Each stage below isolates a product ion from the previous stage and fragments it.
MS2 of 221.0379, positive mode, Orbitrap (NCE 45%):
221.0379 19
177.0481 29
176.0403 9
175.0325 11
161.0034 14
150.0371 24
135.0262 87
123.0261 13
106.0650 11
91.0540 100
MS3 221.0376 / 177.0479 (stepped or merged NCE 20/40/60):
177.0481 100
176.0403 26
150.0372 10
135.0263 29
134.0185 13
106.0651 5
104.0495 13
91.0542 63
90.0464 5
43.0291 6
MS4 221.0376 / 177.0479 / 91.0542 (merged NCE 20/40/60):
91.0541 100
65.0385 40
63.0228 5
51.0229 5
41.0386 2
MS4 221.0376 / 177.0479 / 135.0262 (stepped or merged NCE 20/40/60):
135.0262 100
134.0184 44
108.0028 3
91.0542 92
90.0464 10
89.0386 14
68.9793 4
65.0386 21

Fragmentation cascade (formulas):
C10H9N2O2S+, minus CO2 gives C9H9N2S+, minus CH2N2 gives C8H7S+
Question: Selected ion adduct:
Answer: [M+H]+
Question: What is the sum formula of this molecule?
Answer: C10H8N2O2S
Question: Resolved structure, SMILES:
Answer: O=C(O)c1ccc(-c2csc(N)n2)cc1
